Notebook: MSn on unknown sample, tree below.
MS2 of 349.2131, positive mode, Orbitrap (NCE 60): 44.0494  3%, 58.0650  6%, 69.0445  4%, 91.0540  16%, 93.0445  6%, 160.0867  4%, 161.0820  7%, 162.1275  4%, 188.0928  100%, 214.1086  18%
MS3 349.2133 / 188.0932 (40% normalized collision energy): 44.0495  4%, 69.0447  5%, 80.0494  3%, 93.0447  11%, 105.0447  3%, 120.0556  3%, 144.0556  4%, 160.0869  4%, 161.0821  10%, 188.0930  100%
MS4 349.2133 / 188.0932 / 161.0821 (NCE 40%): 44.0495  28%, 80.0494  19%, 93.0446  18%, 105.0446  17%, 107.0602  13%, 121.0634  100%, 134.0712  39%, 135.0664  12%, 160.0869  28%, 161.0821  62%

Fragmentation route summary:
C20H25N6+, minus C11H15N gives C9H10N5+, minus CHN gives C8H9N4+
ADDUCT	[M+H]+
FORMULA	C20H24N6
SMILES	n1(-c2cc(N3CCN(CCCc4ccccc4)CC3)ncn2)cccn1
